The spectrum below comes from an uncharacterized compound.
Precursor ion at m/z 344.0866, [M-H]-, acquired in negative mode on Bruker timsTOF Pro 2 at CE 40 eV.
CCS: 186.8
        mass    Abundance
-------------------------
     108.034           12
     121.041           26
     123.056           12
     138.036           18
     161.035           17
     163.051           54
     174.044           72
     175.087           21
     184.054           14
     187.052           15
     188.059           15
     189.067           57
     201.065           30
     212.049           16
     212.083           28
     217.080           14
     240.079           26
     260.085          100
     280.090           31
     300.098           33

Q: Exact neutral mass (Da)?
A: 345.0936
Q: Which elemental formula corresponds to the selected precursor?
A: C14H13F3N3O4-
Q: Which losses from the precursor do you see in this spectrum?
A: CO2 (carbon dioxide) to 300.098
Q: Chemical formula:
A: C14H14F3N3O4
Q: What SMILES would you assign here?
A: O=C(O)c1ccc(C(=O)NC2CCCN(CC(F)(F)F)C2=O)nc1
